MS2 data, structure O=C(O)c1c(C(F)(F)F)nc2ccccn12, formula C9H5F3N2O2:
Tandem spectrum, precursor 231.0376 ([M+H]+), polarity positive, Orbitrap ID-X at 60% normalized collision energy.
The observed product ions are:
mz = [191.0251, 167.0415, 163.0302, 153.0458, 151.0301, 135.0352, 133.0396, 121.0396, 108.0243, 105.0447, 96.0443, 90.0337, 83.0290, 78.0337];
i = [38, 57, 59, 16, 5, 100, 9, 5, 8, 6, 16, 30, 61, 8];
